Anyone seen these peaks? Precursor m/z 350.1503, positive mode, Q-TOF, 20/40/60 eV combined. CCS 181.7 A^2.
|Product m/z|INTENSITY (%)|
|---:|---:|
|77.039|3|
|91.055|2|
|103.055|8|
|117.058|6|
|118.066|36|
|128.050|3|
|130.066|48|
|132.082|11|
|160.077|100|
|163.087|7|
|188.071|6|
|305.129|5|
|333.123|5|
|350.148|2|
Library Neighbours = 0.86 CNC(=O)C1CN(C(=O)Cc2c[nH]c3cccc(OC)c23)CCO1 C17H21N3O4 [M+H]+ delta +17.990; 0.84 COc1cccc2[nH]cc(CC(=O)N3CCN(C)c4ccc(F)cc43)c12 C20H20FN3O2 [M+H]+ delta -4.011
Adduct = [M+H]+
Formula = C20H19N3O3
Groups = amide; methoxy; benzene ring; indole
Smiles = COc1cccc2[nH]cc(CC(=O)N3c4ccccc4CC3C(N)=O)c12
